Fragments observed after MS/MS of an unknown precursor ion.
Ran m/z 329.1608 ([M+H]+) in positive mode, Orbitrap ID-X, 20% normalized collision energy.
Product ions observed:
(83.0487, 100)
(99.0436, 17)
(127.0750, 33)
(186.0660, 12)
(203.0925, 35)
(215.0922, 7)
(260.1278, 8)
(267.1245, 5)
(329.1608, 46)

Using [M+H]+, the arithmetic 329.1608 - 1.0073 gives 328.1535 Da for M.
Got 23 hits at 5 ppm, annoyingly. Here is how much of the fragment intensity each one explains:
C17H20N4O3 -0.1 ppm, 100%
C9H22ClFN8O2 -0.9 ppm, 100%
C9H24N6O5S +1.9 ppm, 100%
C13H24F3N2O2P +2.4 ppm, 96%
C11H21N8O2P +3.1 ppm, 95%
Fragment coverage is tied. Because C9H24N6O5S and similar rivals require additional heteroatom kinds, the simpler C17H20N4O3 is chosen (-0.1 ppm; RDBE 10).
Main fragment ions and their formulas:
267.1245 C15H15N4O+, loss of C2H6O2
260.1278 C15H18NO3+, loss of C2H3N3
215.0922 C11H11N4O+, loss of C6H10O2
203.0925 C10H11N4O+, loss of C7H10O2
186.0660 C10H8N3O+, loss of C7H13NO2
127.0750 C7H11O2+, loss of C10H10N4O
99.0436 C5H7O2+, loss of C12H14N4O
83.0487 C5H7O+, loss of C12H14N4O2
Compound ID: 8-{3-[(1H-1,2,4-TRIAZOL-1-YL)METHYL]BENZOYL}-1,4-DIOXA-8-AZASPIRO[4.5]DECANE; molecular formula C17H20N4O3; SMILES O=C(c1cccc(Cn2cncn2)c1)N1CCC2(CC1)OCCO2
What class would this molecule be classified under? Piperidines
